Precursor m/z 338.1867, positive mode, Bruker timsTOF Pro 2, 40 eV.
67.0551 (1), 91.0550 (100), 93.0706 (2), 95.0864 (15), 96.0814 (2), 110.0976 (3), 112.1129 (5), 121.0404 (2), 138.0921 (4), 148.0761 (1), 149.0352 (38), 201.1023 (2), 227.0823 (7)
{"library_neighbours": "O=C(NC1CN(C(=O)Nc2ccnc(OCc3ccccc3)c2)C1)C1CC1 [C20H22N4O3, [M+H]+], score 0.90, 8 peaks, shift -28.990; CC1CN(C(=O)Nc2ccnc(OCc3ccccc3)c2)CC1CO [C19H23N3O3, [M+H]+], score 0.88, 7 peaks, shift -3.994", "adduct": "[M+H]+", "formula": "C20H23N3O2", "precursor_ion": "C20H24N3O2+", "fragments": "227.0823 C13H11N2O2+, 149.0352 C7H5N2O2+, 138.0921 C8H12NO+, 112.1129 C7H14N+, 95.0864 C7H11+, 91.0550 C7H7+", "diagnostic_ions": "91.0550 = benzyl/tropylium", "rdbe": "11", "smiles": "N(C(=O)N1CCCC2(CC2)C1)c1ccnc(OCc2ccccc2)c1"}
